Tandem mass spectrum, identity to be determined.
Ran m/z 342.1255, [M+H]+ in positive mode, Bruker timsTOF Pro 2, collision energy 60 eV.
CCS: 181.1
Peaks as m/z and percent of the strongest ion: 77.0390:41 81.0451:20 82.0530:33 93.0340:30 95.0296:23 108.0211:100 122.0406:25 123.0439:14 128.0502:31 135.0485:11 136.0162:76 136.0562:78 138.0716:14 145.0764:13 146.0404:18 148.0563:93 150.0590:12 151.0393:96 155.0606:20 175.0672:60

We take [M+H]+, so the intact neutral weighs 342.1255 - 1.0073 = 341.1182 Da.
The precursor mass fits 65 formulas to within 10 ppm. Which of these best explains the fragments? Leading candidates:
C15H17F2N3O4 -1.4 ppm, 100%
C18H16FN3O3 +1.9 ppm, 100%
C13H17ClFN7O +4.4 ppm, 91%
C12H17FN7O2P +4.9 ppm, 91%
Candidates C18H16FN3O3 and C15H17F2N3O4 share identical fragment coverage; final call C18H16FN3O3 (+1.9 ppm, RDBE 12).
Assigned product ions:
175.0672 C10H8FN2+, loss of C8H9NO3
155.0606 C10H7N2+, loss of C8H10FNO3
151.0393 C8H7O3+, loss of C10H10FN3
95.0296 C6H4F+, loss of C12H13N3O3
93.0340 C6H5O+, loss of C12H12FN3O2
82.0530 C4H6N2+, loss of C14H11FNO3
77.0390 C6H5+, loss of C12H12FN3O3; phenyl
Substructures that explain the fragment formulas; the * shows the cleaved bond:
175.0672 *c1cnn(-c2ccccc2F)c1C
155.0606 *c1ccccc1-n1ncc(*)c1C
151.0393 *C(=O)c1cccc(OC)c1O
95.0296 *c1ccccc1F
Answer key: N-[1-(2-fluorophenyl)-5-methyl-1H-pyrazol-4-yl]-2-hydroxy-3-methoxybenzamide (C18H16FN3O3); SMILES COc1cccc(C(=O)Nc2cnn(-c3ccccc3F)c2C)c1O
